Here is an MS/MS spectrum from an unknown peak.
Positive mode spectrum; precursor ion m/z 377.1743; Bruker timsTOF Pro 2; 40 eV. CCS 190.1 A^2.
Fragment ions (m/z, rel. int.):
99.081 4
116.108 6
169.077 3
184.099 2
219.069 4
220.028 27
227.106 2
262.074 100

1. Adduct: [M+H]+
2. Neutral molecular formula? C19H25ClN4O2
3. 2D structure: CC(C)c1c(NC(=O)N2CCCC2(C)CO)cnn1-c1ccccc1Cl
